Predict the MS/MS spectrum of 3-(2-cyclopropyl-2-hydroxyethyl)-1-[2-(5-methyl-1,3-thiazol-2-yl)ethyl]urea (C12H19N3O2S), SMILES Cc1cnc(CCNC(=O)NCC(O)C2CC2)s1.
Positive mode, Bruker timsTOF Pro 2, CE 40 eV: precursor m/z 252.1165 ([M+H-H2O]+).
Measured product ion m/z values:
169.050, 0.03
169.044, 0.12
169.039, 0.02
143.064, 0.02
126.038, 1.00
114.037, 0.20
113.029, 0.02
84.082, 0.06
73.011, 0.25
Collision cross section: 157.1
